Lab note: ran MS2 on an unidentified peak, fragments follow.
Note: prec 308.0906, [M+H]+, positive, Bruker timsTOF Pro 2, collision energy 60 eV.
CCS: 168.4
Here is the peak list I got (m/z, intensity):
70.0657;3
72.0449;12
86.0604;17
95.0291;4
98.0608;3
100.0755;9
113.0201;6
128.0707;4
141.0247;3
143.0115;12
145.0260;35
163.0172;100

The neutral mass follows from [M+H]+ as 308.0906 - 1.0073 = 307.0833 Da.
Of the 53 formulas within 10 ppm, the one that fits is C13H13F4NO3 (+0.5 ppm, RDBE 6).
Fragments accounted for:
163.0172 C7H3F4+, loss of C6H11NO3
145.0260 C7H4F3+, loss of C6H10FNO3
128.0707 C6H10NO2+, loss of C7H4F4O
100.0755 C5H10NO+, loss of C8H4F4O2; methylene-morpholinium
98.0608 C5H8NO+, loss of C8H6F4O2
95.0291 C6H4F+, loss of C7H10F3NO3
86.0604 C4H8NO+, loss of C9H6F4O2
72.0449 C3H6NO+, loss of C10H8F4O2
70.0657 C4H8N+, loss of C9H6F4O3
The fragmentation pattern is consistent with O=C(COc1ccc(F)c(C(F)(F)F)c1)N1CCOCC1, formula C13H13F4NO3.
Other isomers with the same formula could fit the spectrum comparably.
